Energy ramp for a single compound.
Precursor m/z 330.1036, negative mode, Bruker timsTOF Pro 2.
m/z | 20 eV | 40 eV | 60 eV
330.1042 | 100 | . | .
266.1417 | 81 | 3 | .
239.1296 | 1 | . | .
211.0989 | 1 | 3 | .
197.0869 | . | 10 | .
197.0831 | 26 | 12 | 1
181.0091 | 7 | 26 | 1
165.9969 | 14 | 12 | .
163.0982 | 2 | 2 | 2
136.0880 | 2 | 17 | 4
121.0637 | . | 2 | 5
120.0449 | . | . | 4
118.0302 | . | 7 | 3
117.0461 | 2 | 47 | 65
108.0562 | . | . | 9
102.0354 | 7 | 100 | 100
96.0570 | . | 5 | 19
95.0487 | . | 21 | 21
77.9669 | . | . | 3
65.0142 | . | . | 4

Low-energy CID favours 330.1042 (C15H16N5O2S-), whereas high-energy CID favours 102.0354 (C7H4N-).
adduct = [M-H]-
formula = C15H17N5O2S
smiles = c1ccc(S(=O)(=O)N2CCCC(c3n[nH]c(C)n3)C2)c(C#N)c1
